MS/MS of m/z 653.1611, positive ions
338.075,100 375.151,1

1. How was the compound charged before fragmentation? [2M+Na]+
2. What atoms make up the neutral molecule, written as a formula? C13H15F2N3O2S
3. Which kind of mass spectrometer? Bruker timsTOF Pro 2
4. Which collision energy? 40 eV
5. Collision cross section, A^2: 290.0
